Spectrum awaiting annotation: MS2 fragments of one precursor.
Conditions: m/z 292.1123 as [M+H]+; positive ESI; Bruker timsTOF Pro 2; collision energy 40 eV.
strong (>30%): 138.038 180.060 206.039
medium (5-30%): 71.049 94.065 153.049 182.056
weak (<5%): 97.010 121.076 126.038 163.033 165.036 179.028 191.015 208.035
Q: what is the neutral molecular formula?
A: C14H17N3O2S
Q: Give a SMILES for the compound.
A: Cn1cccc1-c1csc(NC(=O)CC2CCCO2)n1
